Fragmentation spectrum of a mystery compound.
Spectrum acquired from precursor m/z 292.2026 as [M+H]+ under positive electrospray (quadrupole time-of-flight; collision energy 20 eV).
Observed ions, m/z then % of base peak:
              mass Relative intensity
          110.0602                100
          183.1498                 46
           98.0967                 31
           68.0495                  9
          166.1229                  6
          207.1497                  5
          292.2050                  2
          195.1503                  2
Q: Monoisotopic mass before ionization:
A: 291.1947
Q: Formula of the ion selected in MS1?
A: C16H26N3O2+
Q: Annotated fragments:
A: 207.1497 C12H19N2O+, 183.1498 C10H19N2O+, 166.1229 C10H16NO+, 110.0602 C6H8NO+, 98.0967 C6H12N+, 68.0495 C4H6N+
Q: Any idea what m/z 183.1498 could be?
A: C10H19N2O+
Q: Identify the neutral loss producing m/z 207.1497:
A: C4H7NO
Q: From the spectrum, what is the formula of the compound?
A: C16H25N3O2
Q: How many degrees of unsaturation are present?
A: 6
Q: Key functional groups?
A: amide; secondary amine
Q: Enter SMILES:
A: C=CCNC(=O)C1(NCc2c(C)noc2C)CCCCC1
